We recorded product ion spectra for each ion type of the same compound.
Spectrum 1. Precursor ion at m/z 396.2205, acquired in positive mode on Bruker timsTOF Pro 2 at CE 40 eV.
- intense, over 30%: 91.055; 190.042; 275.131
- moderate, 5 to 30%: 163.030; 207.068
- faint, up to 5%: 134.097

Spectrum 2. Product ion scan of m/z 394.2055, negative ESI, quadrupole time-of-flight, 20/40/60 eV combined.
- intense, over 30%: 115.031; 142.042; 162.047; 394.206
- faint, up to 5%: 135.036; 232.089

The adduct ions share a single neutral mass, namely 395.2132 from 396.2205 as [M+H]+; 395.2128 from 394.2055 as [M-H]-.
- Predicted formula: C22H26FN5O
- Major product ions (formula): from the [M+H]+ precursor, 275.131 C14H16FN4O+; 207.068 C9H8FN4O+; 190.042 C9H5FN3O+; 91.055 C7H7+
- Predicted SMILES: c1ncnn1-c1ccc(C(=O)NC(CN(C)Cc2ccccc2)C(C)C)cc1F
